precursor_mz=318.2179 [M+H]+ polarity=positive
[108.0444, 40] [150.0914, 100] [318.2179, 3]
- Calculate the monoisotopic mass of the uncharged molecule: 317.2103
- Identify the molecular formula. C18H27N3O2
- Peak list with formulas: 150.0914 C9H12NO+, 108.0444 C6H6NO+
- Name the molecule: 1-CYCLOBUTANECARBONYL-4-[(6-PROPOXYPYRIDIN-3-YL)METHYL]PIPERAZINE
- Top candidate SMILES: CCCOc1ccc(CN2CCN(C(=O)C3CCC3)CC2)cn1
- Instrument: Orbitrap ID-X
- Energy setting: NCE 20%
